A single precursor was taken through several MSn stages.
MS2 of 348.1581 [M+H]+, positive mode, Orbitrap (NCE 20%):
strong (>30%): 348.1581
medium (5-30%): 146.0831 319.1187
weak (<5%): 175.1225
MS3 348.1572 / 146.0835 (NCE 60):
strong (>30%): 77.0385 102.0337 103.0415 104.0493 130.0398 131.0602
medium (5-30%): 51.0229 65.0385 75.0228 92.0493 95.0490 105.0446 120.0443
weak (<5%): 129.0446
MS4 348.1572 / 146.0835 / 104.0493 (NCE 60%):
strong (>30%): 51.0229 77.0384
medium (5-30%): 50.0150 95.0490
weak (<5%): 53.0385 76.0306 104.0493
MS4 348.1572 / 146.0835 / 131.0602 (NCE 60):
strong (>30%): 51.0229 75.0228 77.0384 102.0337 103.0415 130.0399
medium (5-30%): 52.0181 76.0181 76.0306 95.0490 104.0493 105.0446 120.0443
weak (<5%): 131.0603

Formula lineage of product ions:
C17H23ClN5O+, minus C8H13ClN3O gives C9H10N2+, minus C2H4N gives C7H6N+
C17H23ClN5O+, minus C8H13ClN3O gives C9H10N2+, minus CH3 gives C8H7N2+
{"formula": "C17H22ClN5O", "smiles": "CCN(CC)c1ccc(C=NNC(=O)c2c(Cl)c(C)nn2C)cc1", "name": "4-chloro-N'-[4-(diethylamino)benzylidene]-1,3-dimethyl-1H-pyrazole-5-carbohydrazide"}
